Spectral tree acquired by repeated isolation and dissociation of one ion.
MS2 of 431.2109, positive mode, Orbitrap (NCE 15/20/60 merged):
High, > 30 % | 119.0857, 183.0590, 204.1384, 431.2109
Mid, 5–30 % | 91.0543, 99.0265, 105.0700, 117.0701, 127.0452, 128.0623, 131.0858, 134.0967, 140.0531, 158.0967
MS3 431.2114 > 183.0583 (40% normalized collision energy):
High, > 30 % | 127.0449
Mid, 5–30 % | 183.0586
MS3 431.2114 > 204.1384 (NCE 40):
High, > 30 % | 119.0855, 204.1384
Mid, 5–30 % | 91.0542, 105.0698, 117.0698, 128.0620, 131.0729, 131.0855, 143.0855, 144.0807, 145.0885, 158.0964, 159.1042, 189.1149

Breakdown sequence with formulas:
C22H31N4O3S+ -(C14H20N2O2)-> C8H11N2OS+
C22H31N4O3S+ -(C9H13N3O2S)-> C13H18NO+
Adduct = [M+H]+
Formula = C22H30N4O3S
Smiles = Cc1ccc(C(CN2CCOCC2)NC(=O)C(=O)NCCc2sc(C)nc2C)cc1
